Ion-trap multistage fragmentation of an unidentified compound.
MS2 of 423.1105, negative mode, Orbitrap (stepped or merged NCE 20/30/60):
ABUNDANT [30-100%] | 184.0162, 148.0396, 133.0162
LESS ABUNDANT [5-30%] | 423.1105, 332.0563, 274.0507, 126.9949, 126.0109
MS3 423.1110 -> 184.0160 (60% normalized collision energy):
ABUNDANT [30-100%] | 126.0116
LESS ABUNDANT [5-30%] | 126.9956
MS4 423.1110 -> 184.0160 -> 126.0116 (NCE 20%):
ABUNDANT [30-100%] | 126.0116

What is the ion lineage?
C23H20ClN2O4- -(C15H13NO2)-> C8H7ClNO2- -(C2H2O2)-> C6H5ClN-
Ion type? [M-H]-
What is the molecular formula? C23H21ClN2O4
Resolved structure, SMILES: COc1cccc(C=NNC(=O)COc2ccc(Cl)cc2)c1OCc1ccccc1
